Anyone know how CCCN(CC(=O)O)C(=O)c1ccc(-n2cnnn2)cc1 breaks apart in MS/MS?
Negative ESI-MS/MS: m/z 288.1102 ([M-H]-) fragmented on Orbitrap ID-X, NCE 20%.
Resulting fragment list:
STRONG: 117.0453. MEDIUM: 214.0980; 216.1136; 288.1098 [C13H14N5O3-]; 244.1197 [C12H14N5O-]. WEAK: 116.0713 [C5H10NO2-]; 188.1187; 189.1027.
